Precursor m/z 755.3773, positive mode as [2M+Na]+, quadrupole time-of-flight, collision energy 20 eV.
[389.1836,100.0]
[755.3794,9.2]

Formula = C22H26N2O3
Precursor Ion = C44H52N4NaO6+
